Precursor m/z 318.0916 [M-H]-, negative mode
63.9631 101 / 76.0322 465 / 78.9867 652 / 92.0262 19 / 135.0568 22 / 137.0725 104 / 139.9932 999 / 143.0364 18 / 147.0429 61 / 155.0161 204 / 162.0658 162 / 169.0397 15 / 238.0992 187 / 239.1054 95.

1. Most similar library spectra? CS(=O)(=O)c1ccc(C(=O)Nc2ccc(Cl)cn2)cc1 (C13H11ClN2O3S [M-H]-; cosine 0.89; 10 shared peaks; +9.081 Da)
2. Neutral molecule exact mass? 319.0991
3. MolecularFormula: C15H17N3O3S
4. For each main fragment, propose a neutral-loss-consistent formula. 155.0161 C7H7O2S-, 78.9867 CH3O2S-, 76.0322 C6H4-
5. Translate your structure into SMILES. CCc1cc(NC(=O)c2ccc(S(C)(=O)=O)cc2)nc(C)n1
6. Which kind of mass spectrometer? Bruker timsTOF Pro 2
7. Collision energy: 60 eV
8. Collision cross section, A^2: 183.3
